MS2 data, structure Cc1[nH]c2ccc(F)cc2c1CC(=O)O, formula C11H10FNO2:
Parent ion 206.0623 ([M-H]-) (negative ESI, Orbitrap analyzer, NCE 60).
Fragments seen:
# intense, over 30%
140.0499
# moderate, 5 to 30%
126.0343 147.0482 160.0560 162.0714
